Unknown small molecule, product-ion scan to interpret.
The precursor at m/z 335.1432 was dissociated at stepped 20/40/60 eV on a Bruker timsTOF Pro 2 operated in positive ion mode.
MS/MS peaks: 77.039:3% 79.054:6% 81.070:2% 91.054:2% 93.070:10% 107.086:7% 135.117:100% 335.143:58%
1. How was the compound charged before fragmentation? [M+H]+
2. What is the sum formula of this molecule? C17H22N2O3S
3. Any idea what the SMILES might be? COC(=O)Cc1csc(NC(=O)C23CC4CC(CC(C4)C2)C3)n1
